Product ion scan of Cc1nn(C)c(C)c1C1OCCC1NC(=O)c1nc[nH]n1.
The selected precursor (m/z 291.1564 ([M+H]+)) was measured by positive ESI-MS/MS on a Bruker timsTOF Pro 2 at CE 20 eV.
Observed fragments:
<productMz>181.0725 111.0921 291.1568 222.1242 163.0618 273.1463 179.1183 204.1136 151.0870</productMz>
<height>100 26 17 11 10 9 5 5 2</height>
<ion>"C7H9N4O2+" "C6H11N2+" "C13H19N6O2+" "C11H16N3O2+" "C7H7N4O+" "C13H17N6O+" "C10H15N2O+" "C11H14N3O+" "C8H11N2O+"</ion>
CCS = 167.6
